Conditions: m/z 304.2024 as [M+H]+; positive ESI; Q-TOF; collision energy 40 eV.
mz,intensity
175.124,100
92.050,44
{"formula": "C17H25N3O2", "fragments": "175.124 C11H15N2+; 92.050 C6H6N+", "rdbe": "7", "smiles": "O=C(C1CCCCN1Cc1cccnc1)N1CCCC(O)C1"}
